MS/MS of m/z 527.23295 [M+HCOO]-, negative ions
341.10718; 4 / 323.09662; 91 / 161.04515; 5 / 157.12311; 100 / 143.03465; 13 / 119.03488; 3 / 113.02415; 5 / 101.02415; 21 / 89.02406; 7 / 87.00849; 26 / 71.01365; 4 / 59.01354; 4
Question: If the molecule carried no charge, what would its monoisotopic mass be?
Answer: 482.2363
Question: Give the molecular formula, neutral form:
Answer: C21H38O12
Question: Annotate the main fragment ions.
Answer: 323.09662 C12H19O10-, 161.04515 C6H9O5-, 157.12311 C9H17O2-, 143.03465 C6H7O4-, 113.02415 C5H5O3-, 101.02415 C4H5O3-, 89.02406 C3H5O3-, 87.00849 C3H3O3-
Question: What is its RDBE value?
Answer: 3
Question: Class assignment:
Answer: Lipids and lipid-like molecules / Saccharolipids
Question: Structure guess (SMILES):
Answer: C(CCC(=O)OCC1OC(OC2OC(CO)C(O)C(O)C2O)C(O)C(O)C1O)CCC(C)C
Question: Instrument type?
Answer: Orbitrap ID-X
Question: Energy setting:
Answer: NCE 30%
